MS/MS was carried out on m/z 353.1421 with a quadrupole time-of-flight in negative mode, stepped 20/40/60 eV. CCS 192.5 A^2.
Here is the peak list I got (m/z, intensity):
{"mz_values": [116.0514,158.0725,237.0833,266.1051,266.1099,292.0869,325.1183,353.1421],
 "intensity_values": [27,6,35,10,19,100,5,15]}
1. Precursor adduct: [M-H]-
2. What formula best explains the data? C19H19FN4O2
3. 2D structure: CCONC(=O)NCc1cn(-c2ccccc2)nc1-c1ccc(F)cc1
